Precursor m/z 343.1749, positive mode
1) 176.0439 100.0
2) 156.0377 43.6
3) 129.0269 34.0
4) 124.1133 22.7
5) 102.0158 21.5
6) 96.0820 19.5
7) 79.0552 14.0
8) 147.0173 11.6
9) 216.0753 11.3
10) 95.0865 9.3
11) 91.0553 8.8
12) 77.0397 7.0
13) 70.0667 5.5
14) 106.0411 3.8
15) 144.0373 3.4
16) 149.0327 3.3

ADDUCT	[M+H]+
NEUTRAL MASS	342.1667
FORMULA	C16H21F3N4O
SMILES	CCC(=O)N1CCCC1C1CCCN1c1nccc(C(F)(F)F)n1
INSTRUMENT	Bruker timsTOF Pro 2
COLLISION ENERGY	60 eV
CCS	173.1
